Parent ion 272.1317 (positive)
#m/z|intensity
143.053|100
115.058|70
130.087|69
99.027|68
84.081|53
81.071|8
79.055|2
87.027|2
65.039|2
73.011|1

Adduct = [M+H]+
Formula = C13H21NO3S
Precursor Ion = C13H22NO3S+
Fragments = 143.053 C7H11OS+, 130.087 C6H12NO2+, 115.058 C6H11S+, 99.027 C5H7S+, 84.081 C5H10N+
Diagnostic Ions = 84.081 = tetrahydropyridinium (piperidine type)
Rdbe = 4
Smiles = S1CCC(CC(=O)N2CCCCC2C(=O)O)CC1
Instrument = Bruker timsTOF Pro 2
Collision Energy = stepped 20/40/60 eV
Ccs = 225.2
